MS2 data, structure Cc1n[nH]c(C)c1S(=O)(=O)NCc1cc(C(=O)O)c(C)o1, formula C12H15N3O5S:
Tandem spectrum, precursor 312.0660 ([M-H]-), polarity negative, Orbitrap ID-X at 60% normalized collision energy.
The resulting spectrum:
Tall [above 30% of base peak]: 77.9647; 95.0606
Medium [5-30%]: 63.9617; 82.0291; 93.0337; 94.0529; 110.0477; 159.0222; 174.0331; 183.0109; 184.0145
Short [below 5%]: 158.0143
